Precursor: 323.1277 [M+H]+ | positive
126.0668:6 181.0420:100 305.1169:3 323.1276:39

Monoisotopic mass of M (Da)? 322.1197. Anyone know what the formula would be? C15H19ClN4O2. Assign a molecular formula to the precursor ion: C15H20ClN4O2+. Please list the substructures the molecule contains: amide; benzene ring; aryl chloride. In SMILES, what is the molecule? c1(C(C)C)ccc(C(=O)NCCCc2nc(=O)[nH][nH]2)cc1Cl. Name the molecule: 3-chloro-N-[3-(5-oxo-2,5-dihydro-1H-1,2,4-triazol-3-yl)propyl]-4-(propan-2-yl)benzamide. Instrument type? Bruker timsTOF Pro 2. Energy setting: 20 eV. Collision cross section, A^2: 185.9.
